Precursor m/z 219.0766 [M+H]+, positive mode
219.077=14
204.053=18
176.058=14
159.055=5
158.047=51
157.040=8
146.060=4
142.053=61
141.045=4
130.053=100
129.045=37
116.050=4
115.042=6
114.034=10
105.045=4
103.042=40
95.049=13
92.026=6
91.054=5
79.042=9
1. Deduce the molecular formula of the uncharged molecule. C11H10N2O3
2. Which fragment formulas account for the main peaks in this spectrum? 158.047 C9H6N2O+, 142.053 C9H6N2+, 130.053 C8H6N2+
3. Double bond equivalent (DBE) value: 8
4. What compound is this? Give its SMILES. COc1cccc(-n2ccc(C(=O)O)n2)c1
5. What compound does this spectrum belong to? 1-(3-methoxyphenyl)-1H-pyrazole-3-carboxylic acid
6. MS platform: Orbitrap ID-X
7. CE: 60% (normalized)
